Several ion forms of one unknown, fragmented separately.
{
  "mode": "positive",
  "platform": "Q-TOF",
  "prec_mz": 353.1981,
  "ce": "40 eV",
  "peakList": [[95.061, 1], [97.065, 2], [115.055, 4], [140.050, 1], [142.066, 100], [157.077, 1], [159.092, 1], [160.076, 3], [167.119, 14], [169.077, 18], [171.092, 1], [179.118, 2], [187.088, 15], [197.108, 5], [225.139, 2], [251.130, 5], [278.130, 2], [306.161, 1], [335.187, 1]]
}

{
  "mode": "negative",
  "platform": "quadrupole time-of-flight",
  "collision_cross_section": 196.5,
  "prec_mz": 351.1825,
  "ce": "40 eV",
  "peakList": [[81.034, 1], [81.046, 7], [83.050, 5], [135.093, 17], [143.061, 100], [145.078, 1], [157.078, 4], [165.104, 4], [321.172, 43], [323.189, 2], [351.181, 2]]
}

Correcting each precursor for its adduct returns 352.1908 from 353.1981 as [M+H]+, 352.1898 from 351.1825 as [M-H]-.
formula: C20H24N4O2
fragments: from the [M+H]+ precursor, 197.108 C13H13N2+; 187.088 C11H11N2O+; 169.077 C11H9N2+; 167.119 C9H15N2O+; 142.066 C10H8N+
smiles: Cn1nccc1C1OCCCC1CNc1nc2ccccc2cc1CO
